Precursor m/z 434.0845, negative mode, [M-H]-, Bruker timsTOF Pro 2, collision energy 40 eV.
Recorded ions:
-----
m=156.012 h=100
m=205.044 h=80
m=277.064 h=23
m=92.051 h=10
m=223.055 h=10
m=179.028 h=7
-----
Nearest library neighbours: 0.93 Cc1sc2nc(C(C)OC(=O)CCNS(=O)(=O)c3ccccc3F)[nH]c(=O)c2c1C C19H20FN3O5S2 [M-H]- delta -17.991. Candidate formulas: C19H21N3O5S2 (-1.1 ppm), C16H14FN7O7 (-4.8 ppm), C17H15F6N5S (-8.0 ppm); 262 CHNOPSFCl formulas within 10 ppm. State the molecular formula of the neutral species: C19H21N3O5S2. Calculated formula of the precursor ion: C19H20N3O5S2-. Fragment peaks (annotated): 277.064 C13H13N2O3S-; 205.044 C10H9N2OS-; 156.012 C6H6NO2S-. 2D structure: C(=O)(CCNS(=O)(=O)c1ccccc1)OC(C)c1nc2sc(C)c(C)c2c(=O)[nH]1.
